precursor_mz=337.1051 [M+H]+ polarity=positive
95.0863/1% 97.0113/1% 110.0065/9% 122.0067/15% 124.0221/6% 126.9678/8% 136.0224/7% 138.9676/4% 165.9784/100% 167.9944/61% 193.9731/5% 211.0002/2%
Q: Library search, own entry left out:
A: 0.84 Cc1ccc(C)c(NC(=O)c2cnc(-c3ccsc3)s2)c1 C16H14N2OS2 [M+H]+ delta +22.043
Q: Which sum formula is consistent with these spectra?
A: C16H20N2O2S2
Q: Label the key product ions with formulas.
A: 193.9731 C8H4NOS2+, 167.9944 C7H6NS2+, 165.9784 C7H4NS2+
Q: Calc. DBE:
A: 8
Q: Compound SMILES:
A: COCCC1(CNC(=O)c2cnc(-c3ccsc3)s2)CCC1
Q: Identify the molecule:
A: N-{[1-(2-methoxyethyl)cyclobutyl]methyl}-2-(thiophen-3-yl)-1,3-thiazole-5-carboxamide
Q: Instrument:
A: Bruker timsTOF Pro 2
Q: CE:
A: 60 eV
Q: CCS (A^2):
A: 182.2
